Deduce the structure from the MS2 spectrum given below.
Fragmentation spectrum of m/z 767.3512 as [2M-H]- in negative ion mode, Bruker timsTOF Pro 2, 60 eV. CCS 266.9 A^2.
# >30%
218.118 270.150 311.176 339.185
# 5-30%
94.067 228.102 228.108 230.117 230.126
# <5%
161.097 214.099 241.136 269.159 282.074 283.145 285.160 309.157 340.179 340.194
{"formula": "C20H24N4O4", "smiles": "O=C(O)c1cn(C2CCCN(C(=O)c3ccc(C4CCOCC4)cc3)C2)nn1"}
